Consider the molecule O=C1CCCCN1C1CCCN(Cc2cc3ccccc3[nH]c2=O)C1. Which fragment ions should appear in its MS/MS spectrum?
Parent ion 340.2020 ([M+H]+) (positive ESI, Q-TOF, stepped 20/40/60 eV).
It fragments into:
{"mz": [84.081, 103.054, 115.054, 128.050, 130.066, 158.061, 183.150, 241.134, 340.202], "intensity": [8, 6, 4, 5, 49, 100, 15, 9, 86], "ann": ["C5H10N+", "", "", "C9H6N+", "C9H8N+", "C10H8NO+", "C10H19N2O+", "C15H17N2O+", "C20H26N3O2+"]}
CCS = 181.4
